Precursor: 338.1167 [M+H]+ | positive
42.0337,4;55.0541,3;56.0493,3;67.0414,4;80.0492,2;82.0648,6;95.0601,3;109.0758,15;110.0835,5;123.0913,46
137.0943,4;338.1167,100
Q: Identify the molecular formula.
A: C15H19N3O4S
Q: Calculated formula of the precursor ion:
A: C15H20N3O4S+
Q: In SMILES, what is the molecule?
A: COC(=O)c1ccc(S(=O)(=O)NCCc2cc(C)n(C)n2)cc1
Q: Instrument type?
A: Orbitrap ID-X, MSn scans merged into one pseudo-MS2
Q: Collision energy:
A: NCE 15/20/40/45/60 merged
